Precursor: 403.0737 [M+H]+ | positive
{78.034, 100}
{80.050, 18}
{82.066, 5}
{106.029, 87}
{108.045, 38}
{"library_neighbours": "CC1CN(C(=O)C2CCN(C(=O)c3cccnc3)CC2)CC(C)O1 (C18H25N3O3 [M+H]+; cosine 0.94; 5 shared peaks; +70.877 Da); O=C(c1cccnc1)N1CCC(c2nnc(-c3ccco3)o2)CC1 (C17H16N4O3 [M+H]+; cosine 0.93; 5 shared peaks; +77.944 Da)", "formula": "C19H16Cl2N4O2", "fragments": "108.045 C6H6NO+, 106.029 C6H4NO+, 78.034 C5H4N+", "smiles": "O=C(c1cccnc1)N1CCC(c2nc(-c3c(Cl)cccc3Cl)no2)CC1", "instrument": "Bruker timsTOF Pro 2", "collision_energy": "60 eV", "ccs": "185.2"}
